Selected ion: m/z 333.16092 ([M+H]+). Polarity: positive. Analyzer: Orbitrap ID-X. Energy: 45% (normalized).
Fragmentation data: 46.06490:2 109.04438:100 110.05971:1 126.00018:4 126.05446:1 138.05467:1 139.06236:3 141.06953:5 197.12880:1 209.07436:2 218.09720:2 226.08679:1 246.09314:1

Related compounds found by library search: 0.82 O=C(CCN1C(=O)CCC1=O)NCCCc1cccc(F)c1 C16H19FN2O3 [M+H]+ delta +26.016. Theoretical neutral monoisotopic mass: 332.1536. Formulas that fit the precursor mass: C18H21FN2O3 (+0.1 ppm), C13H24F4N2OS (-2.7 ppm), C15H22F2N2O4 (-3.4 ppm), C13H21F5N2O2 (+4.0 ppm), C13H25ClN6S (-4.1 ppm); 25 CHNOPSFCl formulas within 5 ppm. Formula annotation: C18H21FN2O3. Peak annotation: 109.04438 C7H6F+. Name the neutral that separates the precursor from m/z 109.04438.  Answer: C11H16N2O3. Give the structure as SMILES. Cc1cc(=O)c(OCc2ccccc2F)cn1CC(=O)NC(C)C.
